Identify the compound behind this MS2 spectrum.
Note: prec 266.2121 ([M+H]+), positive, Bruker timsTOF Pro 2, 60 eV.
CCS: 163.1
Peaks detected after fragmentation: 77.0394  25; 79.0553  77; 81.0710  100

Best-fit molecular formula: C16H27NO2
Structure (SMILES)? C=CCC1(CNC2CCC(C(=O)O)CC2)CCCC1
Compound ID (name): 4-({[1-(prop-2-en-1-yl)cyclopentyl]methyl}amino)cyclohexane-1-carboxylic acid
